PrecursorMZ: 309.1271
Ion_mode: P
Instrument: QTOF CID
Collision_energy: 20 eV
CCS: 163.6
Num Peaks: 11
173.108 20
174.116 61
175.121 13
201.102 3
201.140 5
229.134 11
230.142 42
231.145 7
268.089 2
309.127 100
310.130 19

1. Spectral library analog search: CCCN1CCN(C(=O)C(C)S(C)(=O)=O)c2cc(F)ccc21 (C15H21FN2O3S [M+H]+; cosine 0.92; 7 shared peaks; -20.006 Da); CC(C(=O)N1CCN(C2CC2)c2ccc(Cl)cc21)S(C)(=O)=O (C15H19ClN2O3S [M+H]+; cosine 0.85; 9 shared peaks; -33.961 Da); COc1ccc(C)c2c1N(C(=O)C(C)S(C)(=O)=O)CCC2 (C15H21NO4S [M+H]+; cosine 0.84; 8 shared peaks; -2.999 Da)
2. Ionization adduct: [M+H]+
3. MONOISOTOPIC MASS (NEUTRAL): 308.1195
4. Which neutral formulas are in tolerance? C15H20N2O3S (+1.2 ppm), C11H19F2N4O2P (-5.0 ppm), C7H16F4N6O3 (-7.1 ppm), C8H20F3N4O3P (-8.7 ppm), C12H22Cl2N4O (+8.9 ppm); 43 CHNOPSFCl formulas within 10 ppm
5. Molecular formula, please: C15H20N2O3S
6. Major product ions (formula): 230.142 C14H18N2O+, 174.116 C11H14N2+, 173.108 C11H13N2+
7. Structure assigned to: 1-(4-cyclopropyl-1,2,3,4-tetrahydroquinoxalin-1-yl)-2-methanesulfonylpropan-1-one
8. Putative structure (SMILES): CC(C(=O)N1CCN(C2CC2)c2ccccc21)S(C)(=O)=O
